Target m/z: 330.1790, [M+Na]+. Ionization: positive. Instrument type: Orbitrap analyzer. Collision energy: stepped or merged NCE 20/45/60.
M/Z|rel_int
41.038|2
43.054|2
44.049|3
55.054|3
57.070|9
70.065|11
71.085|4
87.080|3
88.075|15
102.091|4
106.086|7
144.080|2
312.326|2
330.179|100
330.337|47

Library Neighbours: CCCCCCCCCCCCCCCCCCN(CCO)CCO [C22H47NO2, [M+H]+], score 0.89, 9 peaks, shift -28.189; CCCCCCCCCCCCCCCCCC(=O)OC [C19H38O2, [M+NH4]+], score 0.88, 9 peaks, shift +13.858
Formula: C16H25N3O3
Fragments: 88.075 C4H10NO+, 70.065 C4H8N+, 57.070 C4H9+
Rdbe: 6
Smiles: c1(C2CC2)nc(C2CCCN(C(=O)C(C)(C)COC)C2)no1
